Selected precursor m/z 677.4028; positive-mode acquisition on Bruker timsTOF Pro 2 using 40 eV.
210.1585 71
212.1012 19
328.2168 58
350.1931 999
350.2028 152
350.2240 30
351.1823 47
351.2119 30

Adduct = [2M+Na]+
Formula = C18H25N5O
Smiles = CN1CCCC2(CCN(C(=O)NCc3cnn4ccccc34)C2)C1
